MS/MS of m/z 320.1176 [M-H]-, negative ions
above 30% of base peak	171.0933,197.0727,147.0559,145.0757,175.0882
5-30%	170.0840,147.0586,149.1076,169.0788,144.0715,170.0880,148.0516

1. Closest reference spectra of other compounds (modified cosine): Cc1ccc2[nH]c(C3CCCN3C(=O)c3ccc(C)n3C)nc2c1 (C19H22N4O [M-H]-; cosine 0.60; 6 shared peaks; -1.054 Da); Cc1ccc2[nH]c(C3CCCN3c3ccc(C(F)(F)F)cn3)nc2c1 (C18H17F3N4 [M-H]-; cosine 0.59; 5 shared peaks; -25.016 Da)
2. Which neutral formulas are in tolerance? C13H23NO6S (+0.8 ppm), C16H20ClN3O2 (+1.5 ppm), C14H19N5O2S (-3.3 ppm), C12H24N3O3PS (-8.5 ppm); 46 CHNOPSFCl formulas within 10 ppm
3. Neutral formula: C16H20ClN3O2
4. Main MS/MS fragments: 171.0933 C11H11N2-, 147.0559 C8H7N2O-, 145.0757 C9H9N2-
5. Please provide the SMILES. CCNc1cc(C)ccc1NC(=O)CCc1c(C)noc1Cl
6. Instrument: Bruker timsTOF Pro 2
7. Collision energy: 40 eV
8. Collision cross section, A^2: 178.4
